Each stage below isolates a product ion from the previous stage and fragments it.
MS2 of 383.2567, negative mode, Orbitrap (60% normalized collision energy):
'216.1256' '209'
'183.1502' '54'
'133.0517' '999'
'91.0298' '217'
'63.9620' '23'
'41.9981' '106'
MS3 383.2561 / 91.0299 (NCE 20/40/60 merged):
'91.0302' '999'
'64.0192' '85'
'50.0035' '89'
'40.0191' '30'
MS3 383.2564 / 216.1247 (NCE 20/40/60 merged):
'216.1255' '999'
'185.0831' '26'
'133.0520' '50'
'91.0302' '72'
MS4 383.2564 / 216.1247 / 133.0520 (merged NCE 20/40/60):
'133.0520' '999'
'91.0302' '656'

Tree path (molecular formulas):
C21H31N6O-, minus C10H17NO gives C11H14N5-, minus C5H9N gives C6H5N4-
{"adduct": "[M-H]-", "formula": "C21H32N6O", "smiles": "CC(C)CN1CCCC(C(=O)NCC(Nc2ncnn3cccc23)C2CC2)C1", "name": "N-[2-cyclopropyl-2-({pyrrolo[2,1-f][1,2,4]triazin-4-yl}amino)ethyl]-1-(2-methylpropyl)piperidine-3-carboxamide"}
